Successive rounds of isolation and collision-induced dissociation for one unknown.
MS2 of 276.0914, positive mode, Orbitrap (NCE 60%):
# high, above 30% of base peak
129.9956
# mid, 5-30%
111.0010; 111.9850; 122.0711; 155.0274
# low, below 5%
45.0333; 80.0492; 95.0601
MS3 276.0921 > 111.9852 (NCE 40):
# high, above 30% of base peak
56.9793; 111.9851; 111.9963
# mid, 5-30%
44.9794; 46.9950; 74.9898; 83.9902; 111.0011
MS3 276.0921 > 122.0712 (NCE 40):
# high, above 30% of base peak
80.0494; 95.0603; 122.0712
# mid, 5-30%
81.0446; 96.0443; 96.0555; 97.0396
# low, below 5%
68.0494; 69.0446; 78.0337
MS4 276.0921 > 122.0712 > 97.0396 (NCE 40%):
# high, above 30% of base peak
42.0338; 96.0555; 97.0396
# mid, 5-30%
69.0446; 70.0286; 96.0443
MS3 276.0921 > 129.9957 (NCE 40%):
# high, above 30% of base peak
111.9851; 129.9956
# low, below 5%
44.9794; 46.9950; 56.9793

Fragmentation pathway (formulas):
C12H14N5OS+ -(C8H12N4)-> C4H2NOS+
C12H14N5OS+ -(C6H6N2OS)-> C6H8N3+
1. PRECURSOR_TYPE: [M+H]+
2. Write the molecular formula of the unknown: C12H13N5OS
3. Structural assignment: O=C(c1cscn1)N1CCN(c2ncccn2)CC1
